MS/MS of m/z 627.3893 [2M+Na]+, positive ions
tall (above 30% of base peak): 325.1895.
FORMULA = C18H26N2O2
PRECURSOR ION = C36H52N4NaO4+
FRAGMENTS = 325.1895 C18H26N2NaO2+
INSTRUMENT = Bruker timsTOF Pro 2
COLLISION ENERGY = 20/40/60 eV combined
CCS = 252.2
